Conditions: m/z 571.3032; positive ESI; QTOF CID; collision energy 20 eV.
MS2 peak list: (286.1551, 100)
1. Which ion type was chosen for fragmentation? [2M+H]+
2. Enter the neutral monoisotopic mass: 285.1477
3. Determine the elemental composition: C16H19N3O2
4. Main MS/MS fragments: 286.1551 C16H20N3O2+
